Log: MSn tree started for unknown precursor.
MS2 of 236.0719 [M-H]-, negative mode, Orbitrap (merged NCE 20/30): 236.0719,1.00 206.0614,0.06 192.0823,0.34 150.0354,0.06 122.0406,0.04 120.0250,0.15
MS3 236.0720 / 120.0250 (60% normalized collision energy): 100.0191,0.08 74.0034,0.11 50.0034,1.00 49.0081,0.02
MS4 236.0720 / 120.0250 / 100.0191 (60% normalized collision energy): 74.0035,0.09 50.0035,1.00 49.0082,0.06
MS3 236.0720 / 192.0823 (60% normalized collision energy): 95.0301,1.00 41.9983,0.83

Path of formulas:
C12H11FNO3-, minus C5H8O3 gives C7H3FN-, minus FH gives C7H2N-
C12H11FNO3-, minus CO2 gives C11H11FNO-
1. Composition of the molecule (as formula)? C12H12FNO3
2. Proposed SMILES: O=C(O)C1CC(=O)N(Cc2ccccc2F)C1
